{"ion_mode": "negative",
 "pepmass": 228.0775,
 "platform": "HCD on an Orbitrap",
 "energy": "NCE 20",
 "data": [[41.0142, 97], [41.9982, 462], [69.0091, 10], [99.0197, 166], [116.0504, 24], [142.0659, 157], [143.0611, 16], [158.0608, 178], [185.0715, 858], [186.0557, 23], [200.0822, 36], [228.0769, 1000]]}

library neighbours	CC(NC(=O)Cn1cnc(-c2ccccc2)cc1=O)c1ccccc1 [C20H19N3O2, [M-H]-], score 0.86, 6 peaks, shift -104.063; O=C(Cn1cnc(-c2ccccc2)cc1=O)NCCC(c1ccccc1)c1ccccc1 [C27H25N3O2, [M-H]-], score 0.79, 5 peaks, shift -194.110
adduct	[M-H]-
candidate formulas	C9H15ClF3N (+1.2 ppm), C12H11N3O2 (-1.5 ppm), C7H12ClN7 (+2.2 ppm), C7H11F4N3O (+4.2 ppm)
formula	C12H11N3O2
rdbe	9
class	Indoles
smiles	c12ccccc1[nH]cc2CC1OC(N)=NC1=O
name	(5R)-2-imino-5-(1H-indol-3-ylmethyl)-5H-1,3-oxazol-4-ol
reported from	Streptomyces griseus
